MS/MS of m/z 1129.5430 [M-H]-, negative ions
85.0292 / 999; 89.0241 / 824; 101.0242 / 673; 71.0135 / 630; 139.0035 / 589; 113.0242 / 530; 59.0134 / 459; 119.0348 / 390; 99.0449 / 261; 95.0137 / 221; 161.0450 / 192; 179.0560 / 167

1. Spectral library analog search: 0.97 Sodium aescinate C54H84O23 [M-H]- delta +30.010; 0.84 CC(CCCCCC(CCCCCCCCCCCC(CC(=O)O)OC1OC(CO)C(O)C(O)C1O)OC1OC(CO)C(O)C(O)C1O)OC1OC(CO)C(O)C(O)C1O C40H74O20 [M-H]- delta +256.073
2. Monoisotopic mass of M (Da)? 1130.5509
3. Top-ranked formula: C55H86O24
4. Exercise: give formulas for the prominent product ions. 101.0242 C4H5O3-, 89.0241 C3H5O3-, 85.0292 C4H5O2-
5. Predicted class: Lipids and lipid-like molecules > Prenol lipids > Terpene glycosides
6. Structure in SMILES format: CC1(C)CC2C3=CCC4C5(C)CCC(OC6OC(C(=O)O)C(OC7OC(CO)C(O)C(O)C7O)C(O)C6OC6OC(CO)C(O)C(O)C6O)C(C)(CO)C5CCC4(C)C3(C)CC(O)C2(COC(C)=O)C(O)C1OC(=O)C(C)=CC
7. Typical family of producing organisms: Sapindaceae
8. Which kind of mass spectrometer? Orbitrap ID-X
9. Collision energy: NCE 30%
